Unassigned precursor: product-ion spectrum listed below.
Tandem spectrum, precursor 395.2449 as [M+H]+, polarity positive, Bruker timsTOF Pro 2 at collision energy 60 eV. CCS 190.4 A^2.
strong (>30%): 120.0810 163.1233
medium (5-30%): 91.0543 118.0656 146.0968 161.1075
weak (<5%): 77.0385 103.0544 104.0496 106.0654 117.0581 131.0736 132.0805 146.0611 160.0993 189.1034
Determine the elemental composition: C23H30N4O2. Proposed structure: N1(C(=O)NCc2ccc(CN3CCOCC3)cc2)CCN(c2ccccc2)CC1. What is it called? N-({4-[(morpholin-4-yl)methyl]phenyl}methyl)-4-phenylpiperazine-1-carboxamide.
